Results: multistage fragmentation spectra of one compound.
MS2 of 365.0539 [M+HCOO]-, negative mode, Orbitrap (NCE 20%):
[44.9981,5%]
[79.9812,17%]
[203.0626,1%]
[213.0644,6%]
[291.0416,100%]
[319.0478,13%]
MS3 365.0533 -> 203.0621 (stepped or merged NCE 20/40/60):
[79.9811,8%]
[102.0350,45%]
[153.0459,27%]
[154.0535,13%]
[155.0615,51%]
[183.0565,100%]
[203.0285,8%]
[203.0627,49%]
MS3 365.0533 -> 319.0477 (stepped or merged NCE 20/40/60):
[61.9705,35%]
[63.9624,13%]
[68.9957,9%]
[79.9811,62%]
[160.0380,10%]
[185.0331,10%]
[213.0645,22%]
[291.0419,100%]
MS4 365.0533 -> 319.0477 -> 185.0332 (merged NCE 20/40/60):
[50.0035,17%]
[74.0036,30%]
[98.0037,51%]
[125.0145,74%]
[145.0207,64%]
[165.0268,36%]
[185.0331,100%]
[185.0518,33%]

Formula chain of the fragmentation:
C12H12F3N4O4S- -(CH2O2)-> C11H10F3N4O2S-
Formula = C11H11F3N4O2S
Smiles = NS(=O)(=O)CCc1cn(-c2ccccc2C(F)(F)F)nn1
